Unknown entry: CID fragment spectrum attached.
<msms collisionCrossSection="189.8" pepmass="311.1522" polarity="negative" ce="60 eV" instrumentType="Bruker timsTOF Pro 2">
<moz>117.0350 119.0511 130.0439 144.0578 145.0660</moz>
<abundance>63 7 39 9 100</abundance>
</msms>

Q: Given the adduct [M-H]-, what is the neutral mass? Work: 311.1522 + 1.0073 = 312.1595 Da.
Elemental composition C17H20N4O2 (+2.7 ppm, RDBE 10), picked from 31 formulas within 10 ppm.
Explained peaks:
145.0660 C10H9O-, loss of C7H10N4O
119.0511 C8H7O-, loss of C9H12N4O
117.0350 C8H5O-, loss of C9H14N4O
Fragment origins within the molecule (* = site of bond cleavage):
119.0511 *C=C(*)c1ccc(O)cc1
117.0350 *C=C(*)c1ccc(O)cc1
So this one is 4-(4-hydroxyphenyl)-N-[2-(1H-imidazol-1-yl)ethyl]-1,2,3,6-tetrahydropyridine-1-carboxamide, C17H20N4O2, with SMILES O=C(NCCn1ccnc1)N1CC=C(c2ccc(O)cc2)CC1.
